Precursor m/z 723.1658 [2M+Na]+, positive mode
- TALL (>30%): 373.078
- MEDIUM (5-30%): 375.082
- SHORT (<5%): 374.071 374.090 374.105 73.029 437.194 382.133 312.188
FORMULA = C17H13F3N2O3
GROUPS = amide; benzene ring; furan; trifluoromethyl
SMILES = CN(Cc1cccc(C(F)(F)F)c1)C(=O)c1ncoc1-c1ccco1
INSTRUMENT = Bruker timsTOF Pro 2
COLLISION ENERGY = 60 eV
CCS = 253.0
